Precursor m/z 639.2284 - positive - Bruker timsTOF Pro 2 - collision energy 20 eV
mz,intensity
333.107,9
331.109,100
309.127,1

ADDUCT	[2M+Na]+
FORMULA	C15H20N2O3S
